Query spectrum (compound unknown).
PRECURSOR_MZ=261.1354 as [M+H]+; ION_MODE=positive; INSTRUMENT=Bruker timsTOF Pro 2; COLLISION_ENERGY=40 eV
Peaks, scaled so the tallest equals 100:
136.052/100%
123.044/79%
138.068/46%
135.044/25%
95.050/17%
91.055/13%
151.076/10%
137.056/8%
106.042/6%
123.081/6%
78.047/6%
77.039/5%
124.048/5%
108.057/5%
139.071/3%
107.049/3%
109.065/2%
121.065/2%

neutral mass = 260.1273
precursor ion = C13H17N4O2+
fragments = 151.076 C9H11O2+, 135.044 C8H7O2+, 123.044 C7H7O2+, 95.050 C6H7O+, 91.055 C7H7+
diagnostic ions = 77.039 = phenyl
formula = C13H16N4O2
rdbe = 8
groups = methoxy, benzene ring
smiles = COc1cc(C)ccc1OCc1nnnn1C1CC1
